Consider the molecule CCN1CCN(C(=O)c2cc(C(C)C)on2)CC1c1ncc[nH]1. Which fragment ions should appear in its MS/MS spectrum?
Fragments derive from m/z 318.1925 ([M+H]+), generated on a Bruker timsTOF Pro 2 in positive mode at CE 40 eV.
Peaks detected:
mz 69.0450 abund 21
mz 82.0654 abund 6
mz 83.0605 abund 8
mz 84.0811 abund 10
mz 97.0767 abund 23
mz 111.0924 abund 46
mz 112.1002 abund 100
mz 161.0716 abund 9
mz 178.0612 abund 16
mz 179.1059 abund 14
mz 180.1137 abund 22
mz 202.0982 abund 6
mz 203.1052 abund 11
mz 204.1504 abund 7
mz 217.1204 abund 6
mz 221.1161 abund 21
mz 222.1604 abund 10
mz 232.1452 abund 24
mz 250.1553 abund 42
